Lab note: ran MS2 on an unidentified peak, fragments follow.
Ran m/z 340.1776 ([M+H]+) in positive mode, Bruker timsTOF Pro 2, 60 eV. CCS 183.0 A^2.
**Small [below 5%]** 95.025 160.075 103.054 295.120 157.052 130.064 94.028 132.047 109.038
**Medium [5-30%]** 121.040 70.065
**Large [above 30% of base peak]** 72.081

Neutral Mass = 339.1695
Precursor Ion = C18H22N5O2+
Fragments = 121.040 C6H5N2O+, 95.025 C4H3N2O+, 72.081 C4H10N+, 70.065 C4H8N+
Formula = C18H21N5O2
Rdbe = 11
Groups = amide; tertiary amine; benzene ring; pyrazole
Smiles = Cc1ccc(NC(=O)c2cnn(CCN(C)C)c2)cc1-c1ncco1
